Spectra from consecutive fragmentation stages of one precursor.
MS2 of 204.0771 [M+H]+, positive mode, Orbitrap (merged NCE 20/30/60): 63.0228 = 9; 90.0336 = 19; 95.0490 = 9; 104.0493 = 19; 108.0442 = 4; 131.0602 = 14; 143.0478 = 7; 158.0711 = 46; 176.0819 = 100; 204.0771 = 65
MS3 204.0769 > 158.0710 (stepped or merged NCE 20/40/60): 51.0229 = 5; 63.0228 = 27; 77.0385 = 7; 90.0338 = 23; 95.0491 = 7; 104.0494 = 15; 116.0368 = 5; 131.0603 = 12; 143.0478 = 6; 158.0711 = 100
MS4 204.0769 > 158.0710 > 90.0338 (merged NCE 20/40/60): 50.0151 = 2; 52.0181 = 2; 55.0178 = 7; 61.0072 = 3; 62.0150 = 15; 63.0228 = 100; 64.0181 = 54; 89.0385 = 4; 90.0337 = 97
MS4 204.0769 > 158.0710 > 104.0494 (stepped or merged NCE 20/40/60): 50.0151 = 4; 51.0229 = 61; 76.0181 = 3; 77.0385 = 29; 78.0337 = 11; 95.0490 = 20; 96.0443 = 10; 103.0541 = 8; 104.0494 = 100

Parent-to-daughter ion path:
C10H10N3O2+ -(CH2O2)-> C9H8N3+ -(C3H4N2)-> C6H4N+
C10H10N3O2+ -(CH2O2)-> C9H8N3+ -(C2H2N2)-> C7H6N+
Top-ranked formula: C10H9N3O2. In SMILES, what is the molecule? C(=O)(O)c1ccc(-c2cnn(C)c2)cn1.
